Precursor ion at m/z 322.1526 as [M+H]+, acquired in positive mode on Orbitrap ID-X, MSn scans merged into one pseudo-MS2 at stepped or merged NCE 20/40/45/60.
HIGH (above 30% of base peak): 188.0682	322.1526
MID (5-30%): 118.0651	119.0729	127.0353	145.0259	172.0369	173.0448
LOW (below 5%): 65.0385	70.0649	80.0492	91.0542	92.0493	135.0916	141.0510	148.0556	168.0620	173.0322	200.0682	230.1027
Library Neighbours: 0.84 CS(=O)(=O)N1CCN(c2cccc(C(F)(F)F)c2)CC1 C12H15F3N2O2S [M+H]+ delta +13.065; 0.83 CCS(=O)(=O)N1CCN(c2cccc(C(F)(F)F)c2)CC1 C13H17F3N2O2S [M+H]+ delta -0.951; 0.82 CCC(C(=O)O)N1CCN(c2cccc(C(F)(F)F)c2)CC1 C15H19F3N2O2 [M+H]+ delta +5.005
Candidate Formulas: C12H24N3O5P (-0.1 ppm), C17H18F3N3 (+0.1 ppm), C12H16FN9O (-2.7 ppm), C14H19F4N3O (-3.4 ppm); 13 CHNOPSFCl formulas within 5 ppm
Formula: C17H18F3N3
Smiles: FC(F)(F)c1cccc(N2CCN(Cc3ccncc3)CC2)c1
